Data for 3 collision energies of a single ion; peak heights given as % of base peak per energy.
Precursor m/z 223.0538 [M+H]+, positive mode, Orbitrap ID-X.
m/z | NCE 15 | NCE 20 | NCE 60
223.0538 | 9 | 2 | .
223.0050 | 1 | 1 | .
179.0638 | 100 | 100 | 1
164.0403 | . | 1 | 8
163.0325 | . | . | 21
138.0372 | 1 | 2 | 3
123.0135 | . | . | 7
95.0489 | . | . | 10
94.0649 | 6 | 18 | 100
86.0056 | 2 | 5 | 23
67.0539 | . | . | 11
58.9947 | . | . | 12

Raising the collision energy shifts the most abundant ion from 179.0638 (C9H11N2S+) to 94.0649 (C6H8N+).
Question: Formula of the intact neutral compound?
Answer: C10H10N2O2S
Question: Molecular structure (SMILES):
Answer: Cc1cc(C(=O)O)c(C)n1-c1nccs1
Question: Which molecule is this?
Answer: 2,5-dimethyl-1-(1,3-thiazol-2-yl)-1H-pyrrole-3-carboxylic acid
